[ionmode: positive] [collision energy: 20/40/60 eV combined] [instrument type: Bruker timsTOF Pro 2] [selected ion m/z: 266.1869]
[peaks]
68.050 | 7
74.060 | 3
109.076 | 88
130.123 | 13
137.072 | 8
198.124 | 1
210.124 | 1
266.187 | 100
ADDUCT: [M+H]+
FORMULA: C14H23N3O2
SMILES: Cc1n[nH]c(C)c1CC(=O)N1CCOC(C(C)C)C1
